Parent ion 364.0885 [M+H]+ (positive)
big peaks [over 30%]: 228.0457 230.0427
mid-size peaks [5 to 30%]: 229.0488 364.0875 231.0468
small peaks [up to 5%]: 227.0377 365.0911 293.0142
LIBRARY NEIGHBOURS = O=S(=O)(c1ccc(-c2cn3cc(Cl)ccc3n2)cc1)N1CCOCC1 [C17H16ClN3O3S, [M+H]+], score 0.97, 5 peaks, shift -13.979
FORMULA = C17H18ClN3O2S
RDBE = 10
GROUPS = sulfonamide; benzene ring; pyridine; imidazole; aryl chloride
NAME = 4-{6-chloroimidazo[1,2-a]pyridin-2-yl}-N,N-diethylbenzene-1-sulfonamide
SMILES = CCN(CC)S(=O)(=O)c1ccc(-c2cn3cc(Cl)ccc3n2)cc1
INSTRUMENT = Bruker timsTOF Pro 2
COLLISION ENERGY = 40 eV
CCS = 191.7
